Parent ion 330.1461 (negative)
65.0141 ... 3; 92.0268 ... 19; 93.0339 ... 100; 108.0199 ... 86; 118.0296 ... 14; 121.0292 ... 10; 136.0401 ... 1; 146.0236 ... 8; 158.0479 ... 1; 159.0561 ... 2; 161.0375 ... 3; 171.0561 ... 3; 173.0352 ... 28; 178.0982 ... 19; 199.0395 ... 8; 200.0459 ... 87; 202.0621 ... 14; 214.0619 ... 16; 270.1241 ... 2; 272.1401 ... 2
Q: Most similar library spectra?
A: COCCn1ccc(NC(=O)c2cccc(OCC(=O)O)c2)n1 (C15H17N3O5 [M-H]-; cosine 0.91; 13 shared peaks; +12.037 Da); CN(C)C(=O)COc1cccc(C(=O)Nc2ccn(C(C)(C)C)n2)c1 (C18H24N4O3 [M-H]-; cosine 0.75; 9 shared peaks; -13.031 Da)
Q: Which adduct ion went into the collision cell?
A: [M-H]-
Q: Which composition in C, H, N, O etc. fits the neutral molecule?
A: C17H21N3O4
Q: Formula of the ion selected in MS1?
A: C17H20N3O4-
Q: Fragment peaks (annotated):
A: 200.0459 C10H6N3O2-; 108.0199 C4H2N3O-; 93.0339 C6H5O-
Q: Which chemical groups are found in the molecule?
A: carboxylic acid, amide, benzene ring, pyrazole
Q: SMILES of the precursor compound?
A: CC(C)CCn1ccc(NC(=O)c2cccc(OCC(=O)O)c2)n1
Q: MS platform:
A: Bruker timsTOF Pro 2
Q: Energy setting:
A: 60 eV
Q: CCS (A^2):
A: 176.3
